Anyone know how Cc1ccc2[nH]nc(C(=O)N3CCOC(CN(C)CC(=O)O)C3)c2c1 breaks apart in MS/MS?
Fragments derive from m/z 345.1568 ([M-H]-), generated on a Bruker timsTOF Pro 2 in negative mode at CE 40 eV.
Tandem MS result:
131.062 100
214.098 14
186.068 13
287.153 9
88.041 9
200.082 9
175.051 4
130.041 3
218.096 3
187.110 2
Ion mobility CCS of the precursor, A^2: 181.3
